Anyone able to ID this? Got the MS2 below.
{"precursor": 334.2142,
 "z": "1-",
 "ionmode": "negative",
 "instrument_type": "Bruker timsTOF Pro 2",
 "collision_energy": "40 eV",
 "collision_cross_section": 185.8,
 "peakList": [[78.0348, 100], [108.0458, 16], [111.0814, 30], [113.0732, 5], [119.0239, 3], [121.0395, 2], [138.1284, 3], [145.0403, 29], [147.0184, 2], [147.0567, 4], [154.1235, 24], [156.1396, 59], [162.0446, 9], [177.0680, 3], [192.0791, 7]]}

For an [M-H]- ion, the uncharged species has mass 334.2142 + 1.0073 = 335.2215 Da.
16 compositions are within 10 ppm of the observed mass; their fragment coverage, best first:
C18H29N3O3 +1.7 ppm, 100%
C14H25N9O +9.8 ppm, 94%
C16H26FN7 -5.7 ppm, 87%
C11H29N9OS -0.3 ppm, 86%
C12H30N7O2P +4.8 ppm, 86%
Note: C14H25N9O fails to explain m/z 162.0446, but C18H29N3O3 accounts for it as C8H6N2O2-.
Most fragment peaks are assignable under C18H29N3O3, so it is kept (+1.7 ppm, RDBE 6).
Fragment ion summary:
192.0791 C9H10N3O2-, loss of C9H18O
162.0446 C8H6N2O2-, loss of C10H22NO
156.1396 C9H18NO-, loss of C9H10N2O2
154.1235 C9H16NO-, loss of C9H12N2O2
145.0403 C8H5N2O-, loss of C10H23NO2
113.0732 C5H9N2O-, loss of C13H19NO2
111.0814 C7H11O-, loss of C11H17N3O2
108.0458 C6H6NO-, loss of C12H22N2O2
78.0348 C5H4N-, loss of C13H24N2O3
Rough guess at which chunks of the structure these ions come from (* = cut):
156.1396 *N(C)CC1(O)CCCCCC1
154.1235 *N(C)CC1(O)CCCCCC1
145.0403 *C(=O)NC(C)c1ccncc1*
113.0732 *CN(C)C(=O)NC(*)C
Taken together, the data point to COc1cnccc1C(C)NC(=O)N(C)CC1(O)CCCCCC1 (C18H29N3O3).
